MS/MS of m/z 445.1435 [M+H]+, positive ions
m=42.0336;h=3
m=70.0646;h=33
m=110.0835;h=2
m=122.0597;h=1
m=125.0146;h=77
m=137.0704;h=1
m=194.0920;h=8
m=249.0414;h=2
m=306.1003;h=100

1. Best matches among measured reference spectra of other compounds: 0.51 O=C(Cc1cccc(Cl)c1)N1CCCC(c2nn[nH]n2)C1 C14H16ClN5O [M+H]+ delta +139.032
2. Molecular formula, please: C22H22ClFN4O3
3. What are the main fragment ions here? 306.1003 C15H17ClN3O2+, 194.0920 C9H12N3O2+, 70.0646 C4H8N+
4. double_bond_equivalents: 13
5. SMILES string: O=C(CN1CCC2(CC1)NC(=O)N(Cc1ccc(Cl)cc1)C2=O)Nc1ccccc1F
6. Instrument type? Orbitrap ID-X
7. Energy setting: 60% (normalized)
